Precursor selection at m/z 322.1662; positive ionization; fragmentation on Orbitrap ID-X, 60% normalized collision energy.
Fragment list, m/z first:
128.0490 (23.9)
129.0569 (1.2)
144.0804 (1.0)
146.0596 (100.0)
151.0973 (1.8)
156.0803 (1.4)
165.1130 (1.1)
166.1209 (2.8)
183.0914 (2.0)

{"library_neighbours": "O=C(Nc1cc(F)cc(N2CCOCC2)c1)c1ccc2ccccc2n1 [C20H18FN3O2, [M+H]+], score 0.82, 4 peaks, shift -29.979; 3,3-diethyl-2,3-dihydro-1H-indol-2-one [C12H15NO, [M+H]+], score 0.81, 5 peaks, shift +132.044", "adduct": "[M+H]+", "formula": "C18H19N5O", "smiles": "CC(C)c1nnc2n1CCN(C(=O)c1ccc3ccccc3n1)C2", "name": "2-[3-(PROPAN-2-YL)-5H,6H,7H,8H-[1,2,4]TRIAZOLO[4,3-A]PYRAZINE-7-CARBONYL]QUINOLINE"}
